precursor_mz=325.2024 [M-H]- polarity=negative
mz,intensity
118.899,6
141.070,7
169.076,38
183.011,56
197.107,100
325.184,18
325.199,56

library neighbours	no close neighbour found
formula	C19H26N4O
smiles	CN(C)CCCNC(=O)c1ccccc1-c1n[nH]c2c1CCCC2
instrument	Orbitrap ID-X
collision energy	stepped or merged NCE 20/45/60
